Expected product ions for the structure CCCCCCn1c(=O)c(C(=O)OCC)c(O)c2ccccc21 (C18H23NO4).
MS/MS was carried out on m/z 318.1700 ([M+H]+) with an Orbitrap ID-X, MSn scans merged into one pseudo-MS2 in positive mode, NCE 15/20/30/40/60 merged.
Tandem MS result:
strong (>30%): 92.0493 120.0443 188.0341 [C10H6NO3+] 206.0448 [C10H8NO4+] 272.1281 [C16H18NO3+] 290.1387 [C16H20NO4+] 318.1698 [C18H24NO4+]
medium (5-30%): 95.0490
